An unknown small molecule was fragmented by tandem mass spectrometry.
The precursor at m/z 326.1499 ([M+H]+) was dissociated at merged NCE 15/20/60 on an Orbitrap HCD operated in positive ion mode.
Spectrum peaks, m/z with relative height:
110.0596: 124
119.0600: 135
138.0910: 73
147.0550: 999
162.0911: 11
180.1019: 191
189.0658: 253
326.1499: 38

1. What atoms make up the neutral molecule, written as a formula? C18H19N3O3
2. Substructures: amide, lactam, aniline nitrogen, benzene ring
3. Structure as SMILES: C(C(=O)Nc1ccc(OCC)cc1)C1Nc2ccccc2NC1=O
